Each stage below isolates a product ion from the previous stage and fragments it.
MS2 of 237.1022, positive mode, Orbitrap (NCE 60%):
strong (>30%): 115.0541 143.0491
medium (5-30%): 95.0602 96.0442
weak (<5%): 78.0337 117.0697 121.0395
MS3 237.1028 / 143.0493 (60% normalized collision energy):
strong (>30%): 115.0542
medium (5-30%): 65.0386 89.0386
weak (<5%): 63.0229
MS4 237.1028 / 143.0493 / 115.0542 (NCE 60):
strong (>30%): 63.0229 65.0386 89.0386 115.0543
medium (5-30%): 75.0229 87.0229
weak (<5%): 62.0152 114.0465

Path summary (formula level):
C15H13N2O+, minus C5H6N2 gives C10H7O+, minus CO gives C9H7+
Question: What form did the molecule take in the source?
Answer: [M+H]+
Question: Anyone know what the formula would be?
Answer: C15H12N2O
Question: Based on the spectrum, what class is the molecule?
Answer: Imidazopyridinones
Question: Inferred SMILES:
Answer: O=C1N=C2C=CC=CN2C12Cc1ccccc1C2
